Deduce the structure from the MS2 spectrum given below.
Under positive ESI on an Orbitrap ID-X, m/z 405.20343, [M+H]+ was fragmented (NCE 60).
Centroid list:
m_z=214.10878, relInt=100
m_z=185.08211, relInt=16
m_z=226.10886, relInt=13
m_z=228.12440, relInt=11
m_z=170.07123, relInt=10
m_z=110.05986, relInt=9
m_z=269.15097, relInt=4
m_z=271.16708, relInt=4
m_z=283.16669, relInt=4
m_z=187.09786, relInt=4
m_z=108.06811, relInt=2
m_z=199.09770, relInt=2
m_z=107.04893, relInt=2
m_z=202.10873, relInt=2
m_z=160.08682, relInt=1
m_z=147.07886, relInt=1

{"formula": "C22H24N6O2", "smiles": "c1c(C)ccnc1Nc1ccc(N2CCN(C(=O)COc3ccccc3)CC2)nn1"}
